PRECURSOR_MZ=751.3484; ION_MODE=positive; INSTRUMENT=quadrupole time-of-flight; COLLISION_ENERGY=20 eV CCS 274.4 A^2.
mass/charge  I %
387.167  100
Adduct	[2M+Na]+
Neutral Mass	364.1787
Formula	C22H24N2O3
